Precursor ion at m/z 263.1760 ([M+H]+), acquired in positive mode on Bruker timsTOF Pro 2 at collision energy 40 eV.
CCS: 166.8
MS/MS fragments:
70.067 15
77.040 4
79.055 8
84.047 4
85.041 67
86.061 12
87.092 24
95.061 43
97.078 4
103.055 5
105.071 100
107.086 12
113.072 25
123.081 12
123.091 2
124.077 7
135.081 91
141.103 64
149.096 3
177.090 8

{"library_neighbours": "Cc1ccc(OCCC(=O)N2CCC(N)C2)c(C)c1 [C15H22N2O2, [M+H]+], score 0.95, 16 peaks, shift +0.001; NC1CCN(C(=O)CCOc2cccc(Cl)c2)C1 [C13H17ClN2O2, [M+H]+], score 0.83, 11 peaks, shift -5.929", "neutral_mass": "262.1681", "formula": "C15H22N2O2", "groups": "amide; primary amine; benzene ring; pyrrolidine", "smiles": "O=C(CCOc1cccc(C)c1C)N1CCC(N)C1"}
